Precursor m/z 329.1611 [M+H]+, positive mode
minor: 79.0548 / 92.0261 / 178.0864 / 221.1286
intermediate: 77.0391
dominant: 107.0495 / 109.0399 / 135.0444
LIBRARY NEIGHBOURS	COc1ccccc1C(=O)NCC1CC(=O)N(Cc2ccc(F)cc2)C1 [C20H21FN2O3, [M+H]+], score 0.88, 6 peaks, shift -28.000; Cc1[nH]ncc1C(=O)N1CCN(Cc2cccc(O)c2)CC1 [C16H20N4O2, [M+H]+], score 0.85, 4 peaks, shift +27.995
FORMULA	C17H20N4O3
FRAGMENTS	135.0444 C8H7O2+, 109.0399 C5H5N2O+, 107.0495 C7H7O+, 92.0261 C4H2N3+, 77.0391 C6H5+
DIAGNOSTIC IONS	135.0444 = methylenedioxybenzyl or methoxybenzoyl; 77.0391 = phenyl
SMILES	COc1cccc(C(=O)N2CCN(C(=O)c3nc[nH]c3C)CC2)c1
INSTRUMENT	Bruker timsTOF Pro 2
COLLISION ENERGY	40 eV
CCS	179.8
